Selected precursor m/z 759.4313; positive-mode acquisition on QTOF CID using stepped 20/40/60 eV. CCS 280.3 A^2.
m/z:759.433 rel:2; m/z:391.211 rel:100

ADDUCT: [2M+Na]+
NEUTRAL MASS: 368.2212
FORMULA: C21H28N4O2
